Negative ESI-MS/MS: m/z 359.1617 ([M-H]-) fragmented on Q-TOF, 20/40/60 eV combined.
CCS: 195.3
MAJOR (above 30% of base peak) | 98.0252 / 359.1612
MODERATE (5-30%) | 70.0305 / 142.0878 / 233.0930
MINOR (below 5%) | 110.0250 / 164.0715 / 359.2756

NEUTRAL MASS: 360.1685
FORMULA: C19H24N2O5
RDBE: 9
SMILES: COc1ccc(N2CC(C(=O)NC3(CC(=O)O)CCCC3)CC2=O)cc1
